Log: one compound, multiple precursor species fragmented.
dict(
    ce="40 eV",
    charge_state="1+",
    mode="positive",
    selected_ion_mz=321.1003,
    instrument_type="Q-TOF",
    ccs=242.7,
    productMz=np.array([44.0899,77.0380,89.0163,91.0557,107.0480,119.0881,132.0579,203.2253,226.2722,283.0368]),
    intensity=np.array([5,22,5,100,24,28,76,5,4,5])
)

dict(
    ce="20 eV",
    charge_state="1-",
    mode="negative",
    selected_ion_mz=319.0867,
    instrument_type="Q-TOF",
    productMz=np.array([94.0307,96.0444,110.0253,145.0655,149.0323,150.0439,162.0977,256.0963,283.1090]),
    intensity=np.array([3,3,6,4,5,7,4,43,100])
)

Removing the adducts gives 320.0930 from 321.1003 as [M+H]+; 320.0940 from 319.0867 as [M-H]-.
Formula	C16H17ClN2O3
Fragments	from the [M-H]- precursor, 283.1090 C16H15N2O3-, 256.0963 C15H14NO3-, 150.0439 C7H6N2O2-, 145.0655 C10H9O-, 110.0253 C5H4NO2-
Smiles	Cc1noc(Cl)c1CC(=O)NCC1CCOc2ccccc21
